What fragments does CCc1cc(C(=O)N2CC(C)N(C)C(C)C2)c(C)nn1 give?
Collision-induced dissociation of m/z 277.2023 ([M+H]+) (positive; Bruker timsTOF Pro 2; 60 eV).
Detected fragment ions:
(72.0807 0.03)[C4H10N+]  (77.0391 1.00)  (80.0503 0.03)[C5H6N+]  (86.0963 0.04)[C5H12N+]  (91.0545 0.82)
(93.0462 0.07)[C5H5N2+]  (94.0651 0.04)[C6H8N+]  (95.0610 0.03)[C5H7N2+]  (97.0762 0.05)[C5H9N2+]  (107.0606 0.07)[C6H7N2+]
(108.0688 0.16)[C6H8N2+]  (112.0999 0.03)[C6H12N2+]  (121.0768 0.11)[C7H9N2+]  (122.0838 0.06)[C7H10N2+]  (123.0923 0.15)[C7H11N2+]
(136.0999 0.10)[C8H12N2+]
